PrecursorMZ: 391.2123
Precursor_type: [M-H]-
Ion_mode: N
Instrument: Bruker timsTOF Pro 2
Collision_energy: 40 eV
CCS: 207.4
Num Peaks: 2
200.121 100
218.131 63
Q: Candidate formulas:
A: C19H33FO7 (-3.7 ppm), C23H28N4O2 (-4.2 ppm), C21H32F4S (+8.9 ppm); 58 CHNOPSFCl formulas within 10 ppm
Q: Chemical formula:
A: C23H28N4O2
Q: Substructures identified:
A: amide; aniline nitrogen; benzene ring; piperidine
Q: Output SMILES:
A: CC(C(=O)Nc1ccc(N2CCCCC2)cc1C(N)=O)N1CCc2ccccc21
